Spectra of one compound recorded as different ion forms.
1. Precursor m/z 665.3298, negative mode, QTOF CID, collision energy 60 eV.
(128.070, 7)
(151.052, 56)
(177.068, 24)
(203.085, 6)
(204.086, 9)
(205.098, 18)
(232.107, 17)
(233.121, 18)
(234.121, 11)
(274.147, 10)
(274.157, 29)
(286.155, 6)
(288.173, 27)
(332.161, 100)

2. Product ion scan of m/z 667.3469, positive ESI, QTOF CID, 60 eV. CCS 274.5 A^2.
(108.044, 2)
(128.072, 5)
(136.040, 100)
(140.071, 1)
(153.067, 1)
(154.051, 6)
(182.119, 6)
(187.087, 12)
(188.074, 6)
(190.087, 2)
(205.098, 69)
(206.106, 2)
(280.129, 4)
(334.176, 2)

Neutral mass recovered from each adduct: 333.1685 from 665.3298 as [2M-H]-, 333.1698 from 667.3469 as [2M+H]+.
Question: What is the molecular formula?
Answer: C17H23N3O4
Question: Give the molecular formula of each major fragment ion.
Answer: from the [2M+H]+ precursor, 205.098 C11H13N2O2+; 187.087 C11H11N2O+; 182.119 C10H16NO2+; 154.051 C7H8NO3+; 136.040 C7H6NO2+
Question: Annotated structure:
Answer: C1C(NC(=O)c2ccc(C)[nH]c2=O)CC1N(CC(=O)O)CC1CC1
